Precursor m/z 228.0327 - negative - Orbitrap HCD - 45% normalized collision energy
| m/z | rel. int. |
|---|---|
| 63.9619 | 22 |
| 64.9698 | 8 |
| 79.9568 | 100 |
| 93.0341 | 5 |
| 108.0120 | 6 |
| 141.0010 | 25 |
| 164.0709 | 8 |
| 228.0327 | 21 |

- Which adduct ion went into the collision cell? [M-H]-
- Which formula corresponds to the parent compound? C9H11NO4S
- Rings/DBs: 5
- Canonical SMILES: CN(C)S(=O)(=O)c1ccccc1C(=O)O
